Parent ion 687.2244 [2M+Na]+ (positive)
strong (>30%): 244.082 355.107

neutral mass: 332.1172
formula: C17H17FN2O4
rdbe: 10
instrument: Bruker timsTOF Pro 2
collision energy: stepped 20/40/60 eV
ccs: 243.2
